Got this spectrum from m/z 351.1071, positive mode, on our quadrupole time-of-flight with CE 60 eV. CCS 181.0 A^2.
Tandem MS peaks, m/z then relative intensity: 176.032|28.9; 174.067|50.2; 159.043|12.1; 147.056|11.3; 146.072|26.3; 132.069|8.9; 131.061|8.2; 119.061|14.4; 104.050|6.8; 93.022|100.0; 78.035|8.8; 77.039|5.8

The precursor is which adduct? [M+H]+. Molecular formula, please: C16H13F3N4O2. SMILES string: Cc1cc2cn[nH]c2cc1NC(=O)c1cccc(OCC(F)(F)F)n1.
